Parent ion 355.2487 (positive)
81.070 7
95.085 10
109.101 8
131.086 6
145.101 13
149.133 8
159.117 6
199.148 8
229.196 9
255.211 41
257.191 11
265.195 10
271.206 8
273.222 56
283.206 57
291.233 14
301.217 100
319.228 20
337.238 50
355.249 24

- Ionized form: [M+H]+
- Formula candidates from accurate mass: C21H30N4O (-1.5 ppm), C20H34O5 (+2.3 ppm), C13H32ClFN8 (-2.3 ppm), C14H27FN10 (+2.8 ppm), C15H35ClN4O3 (+4.7 ppm); 12 CHNOPSFCl formulas within 5 ppm
- Neutral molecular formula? C20H34O5
- Into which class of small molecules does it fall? Prenol lipids / Diterpenoids
- Tentative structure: CC1CCC2(CO)C(C(=O)O)=CCCC2C1(C)CCC(CO)CCO
- MS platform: Orbitrap ID-X
- Which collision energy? 15% (normalized)
